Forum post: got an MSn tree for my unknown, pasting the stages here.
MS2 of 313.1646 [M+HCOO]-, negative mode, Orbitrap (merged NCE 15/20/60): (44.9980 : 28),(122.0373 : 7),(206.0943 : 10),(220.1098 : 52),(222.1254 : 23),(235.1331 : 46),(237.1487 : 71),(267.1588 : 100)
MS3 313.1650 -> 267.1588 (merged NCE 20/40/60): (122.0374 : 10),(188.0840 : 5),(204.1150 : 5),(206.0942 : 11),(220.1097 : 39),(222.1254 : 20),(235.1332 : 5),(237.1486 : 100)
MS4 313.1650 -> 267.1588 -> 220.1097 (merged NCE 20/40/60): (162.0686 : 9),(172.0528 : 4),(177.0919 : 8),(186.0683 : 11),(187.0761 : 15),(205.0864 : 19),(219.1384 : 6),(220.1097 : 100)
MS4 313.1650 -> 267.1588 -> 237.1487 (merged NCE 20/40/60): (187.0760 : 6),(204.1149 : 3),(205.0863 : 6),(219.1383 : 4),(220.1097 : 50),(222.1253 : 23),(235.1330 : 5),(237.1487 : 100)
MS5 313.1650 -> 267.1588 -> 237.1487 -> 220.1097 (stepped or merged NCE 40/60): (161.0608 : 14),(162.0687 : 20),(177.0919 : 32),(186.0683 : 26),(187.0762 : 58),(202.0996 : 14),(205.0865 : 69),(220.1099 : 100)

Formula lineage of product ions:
C16H25O6- -(CH2O2)-> C15H23O4- -(C2H7O)-> C13H16O3-
C16H25O6- -(CH2O2)-> C15H23O4- -(CH2O)-> C14H21O3- -(CH5)-> C13H16O3-
Assigned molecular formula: C15H24O4
How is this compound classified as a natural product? Terpenoids / Sesquiterpenoids / Drimane sesquiterpenoids
What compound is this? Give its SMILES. C1C(O)CC2(C)C(C(=O)C=C(C)C2(O)CO)C1(C)C
Compound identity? Ustusol b
